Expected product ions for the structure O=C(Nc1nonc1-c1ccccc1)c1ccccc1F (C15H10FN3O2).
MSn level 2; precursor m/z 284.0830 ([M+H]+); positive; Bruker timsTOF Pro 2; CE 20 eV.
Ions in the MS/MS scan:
77.040	68
120.045	241
123.025	999
133.053	42
165.047	217
254.086	288
284.084	187
Ion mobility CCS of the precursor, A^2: 157.1
